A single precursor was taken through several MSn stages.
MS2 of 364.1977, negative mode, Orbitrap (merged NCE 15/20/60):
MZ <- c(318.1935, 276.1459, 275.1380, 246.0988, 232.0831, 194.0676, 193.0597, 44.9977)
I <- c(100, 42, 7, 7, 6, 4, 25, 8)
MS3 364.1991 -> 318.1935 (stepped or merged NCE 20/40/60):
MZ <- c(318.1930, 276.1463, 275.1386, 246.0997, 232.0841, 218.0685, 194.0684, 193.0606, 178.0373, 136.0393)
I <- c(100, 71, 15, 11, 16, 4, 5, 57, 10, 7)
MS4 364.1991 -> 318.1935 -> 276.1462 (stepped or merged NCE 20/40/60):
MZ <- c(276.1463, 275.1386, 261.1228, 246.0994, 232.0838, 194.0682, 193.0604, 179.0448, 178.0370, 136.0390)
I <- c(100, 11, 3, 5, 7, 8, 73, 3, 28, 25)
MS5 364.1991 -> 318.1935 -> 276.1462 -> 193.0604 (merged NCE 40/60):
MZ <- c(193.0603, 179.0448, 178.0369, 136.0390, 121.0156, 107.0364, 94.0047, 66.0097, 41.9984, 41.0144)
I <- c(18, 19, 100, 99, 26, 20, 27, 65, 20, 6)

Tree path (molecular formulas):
C17H26N5O4- -(CH2O2)-> C16H24N5O2- -(C3H6)-> C13H18N5O2- -(C6H11)-> C7H7N5O2-
1. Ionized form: [M+HCOO]-
2. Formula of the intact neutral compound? C16H25N5O2
3. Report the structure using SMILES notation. CC(C)n1c(NC2CCCCC2)nc2c1c(=O)n(C)c(=O)n2C
